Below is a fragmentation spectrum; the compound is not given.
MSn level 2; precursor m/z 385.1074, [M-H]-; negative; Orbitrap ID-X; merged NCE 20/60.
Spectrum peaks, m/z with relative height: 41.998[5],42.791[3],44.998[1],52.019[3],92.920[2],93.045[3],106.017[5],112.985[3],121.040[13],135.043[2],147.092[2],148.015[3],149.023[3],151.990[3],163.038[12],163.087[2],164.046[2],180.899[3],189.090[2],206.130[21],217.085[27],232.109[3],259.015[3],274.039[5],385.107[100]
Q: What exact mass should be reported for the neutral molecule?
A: 386.1146
Q: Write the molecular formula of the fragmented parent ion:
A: C19H18ClN4O3-
Q: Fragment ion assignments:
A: 274.039 C13H9ClN3O2-, 41.998 CNO-
Q: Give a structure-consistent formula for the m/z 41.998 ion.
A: CNO-
Q: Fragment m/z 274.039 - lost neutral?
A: C6H9NO
Q: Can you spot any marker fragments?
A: 41.998 = cyanate
Q: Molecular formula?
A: C19H19ClN4O3
Q: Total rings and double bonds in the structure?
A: 12
Q: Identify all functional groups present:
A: amide; benzene ring; pyrimidine; aryl chloride
Q: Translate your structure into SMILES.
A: Cn1cc(C(=O)NC2CCCC2)c2[nH]c(=O)n(-c3ccc(Cl)cc3)c(=O)c21
